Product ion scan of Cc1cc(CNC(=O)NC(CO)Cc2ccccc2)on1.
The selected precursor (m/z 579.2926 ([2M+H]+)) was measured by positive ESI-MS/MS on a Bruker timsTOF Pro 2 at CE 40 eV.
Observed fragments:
strong (>30%): 117.071 152.107
medium (5-30%): 96.046
CCS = 222.0
